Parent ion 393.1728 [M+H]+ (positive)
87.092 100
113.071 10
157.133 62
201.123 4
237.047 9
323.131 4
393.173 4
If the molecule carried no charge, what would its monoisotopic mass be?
392.1660
Which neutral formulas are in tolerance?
C19H30F2O2S2 (0.0 ppm), C19H22F2N4O3 (-1.2 ppm), C25H20N4O (+4.6 ppm), C12H27F2N4O6P (+4.8 ppm); 58 CHNOPSFCl formulas within 5 ppm
Suggest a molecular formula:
C19H22F2N4O3
Formula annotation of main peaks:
157.133 C8H17N2O+, 113.071 C5H9N2O+, 87.092 C4H11N2+
SMILES:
CC(C)C(=O)N1CCN(C(=O)NCc2cc(-c3ccc(F)cc3F)on2)CC1
MS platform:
Orbitrap ID-X
Collision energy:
NCE 20%
